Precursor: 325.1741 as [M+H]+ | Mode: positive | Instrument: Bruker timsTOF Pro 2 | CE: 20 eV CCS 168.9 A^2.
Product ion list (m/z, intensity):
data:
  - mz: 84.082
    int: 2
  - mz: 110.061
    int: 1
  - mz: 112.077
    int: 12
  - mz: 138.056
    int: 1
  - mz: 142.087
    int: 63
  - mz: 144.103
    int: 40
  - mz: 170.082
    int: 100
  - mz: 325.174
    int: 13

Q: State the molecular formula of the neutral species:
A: C14H23F3N2O3
Q: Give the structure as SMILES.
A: CCC(C)C(NC(=O)N1CCC(C(=O)OC)CC1)C(F)(F)F
